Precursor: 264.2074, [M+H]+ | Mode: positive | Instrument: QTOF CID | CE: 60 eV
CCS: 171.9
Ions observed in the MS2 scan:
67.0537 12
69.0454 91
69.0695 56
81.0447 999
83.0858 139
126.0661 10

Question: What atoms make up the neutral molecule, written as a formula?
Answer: C15H25N3O
Question: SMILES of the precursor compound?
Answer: CC1(C)CC(NC(=O)Cn2cccn2)CC(C)(C)C1
